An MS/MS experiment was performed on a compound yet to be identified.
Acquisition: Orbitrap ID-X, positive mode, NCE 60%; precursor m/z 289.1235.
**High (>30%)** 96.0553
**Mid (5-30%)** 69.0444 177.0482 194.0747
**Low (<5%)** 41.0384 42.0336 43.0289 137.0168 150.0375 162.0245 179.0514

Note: [M+H]+ assumed; M = 289.1235 - 1.0073 = 288.1162 Da.
19 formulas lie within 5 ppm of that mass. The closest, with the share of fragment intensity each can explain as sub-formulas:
C13H16N6S +1.8 ppm, 100%
C10H17FN6OS -2.2 ppm, 100%
C12H18ClFN4O +3.1 ppm, 88%
C11H18FN4O2P +3.8 ppm, 84%
C12H21ClN4S -4.6 ppm, 89%
Coverage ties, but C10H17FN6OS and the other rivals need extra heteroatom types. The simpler C13H16N6S is right (+1.8 ppm; RDBE 9).
The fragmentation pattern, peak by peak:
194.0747 C9H12N3S+, loss of C4H5N3
177.0482 C9H9N2S+, loss of C4H8N4
96.0553 C4H6N3+, loss of C9H11N3S
Putative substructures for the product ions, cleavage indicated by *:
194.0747 *Nc1nc(C)nc2sc(CC)cc12
177.0482 *c1nc(C)nc2sc(CC)cc12
96.0553 *Cc1cnn(C)n1
Solution: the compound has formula C13H16N6S and SMILES n1c(C)nc2sc(CC)cc2c1NCc1cnn(C)n1.
